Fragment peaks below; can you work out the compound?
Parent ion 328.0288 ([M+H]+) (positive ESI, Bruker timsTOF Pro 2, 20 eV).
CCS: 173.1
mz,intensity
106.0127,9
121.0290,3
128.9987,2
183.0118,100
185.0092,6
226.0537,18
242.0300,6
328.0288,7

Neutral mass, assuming [M+H]+: 328.0288 - 1.0073 = 327.0215 Da.
Of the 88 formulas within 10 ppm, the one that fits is C11H12F3NO3S2 (+1.4 ppm, RDBE 5).
Peak-by-peak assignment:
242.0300 C10H12NO2S2+, loss of CHF3O
226.0537 C10H12NO3S+, loss of CHF3S
183.0118 C8H7O3S+, loss of C3H6F3NS
106.0127 C3H5FNS+, loss of C8H8F2O3S
For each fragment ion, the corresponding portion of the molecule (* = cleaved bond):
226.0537 *CCNC(=O)c1ccc(S(C)(=O)=O)cc1
183.0118 *C(=O)c1ccc(S(C)(=O)=O)cc1
Taken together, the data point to CS(=O)(=O)c1ccc(C(=O)NCCSC(F)(F)F)cc1 (C11H12F3NO3S2).
